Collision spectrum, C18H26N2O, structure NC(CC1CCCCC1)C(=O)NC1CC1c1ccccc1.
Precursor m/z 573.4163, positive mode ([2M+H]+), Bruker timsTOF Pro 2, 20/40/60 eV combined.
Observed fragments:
287.2122 100 C18H27N2O+
162.0918 4 C10H12NO+
134.0982 8 C9H12N+
126.1282 62 C8H16N+
93.0687 3 C7H9+
Ion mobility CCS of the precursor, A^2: 240.8
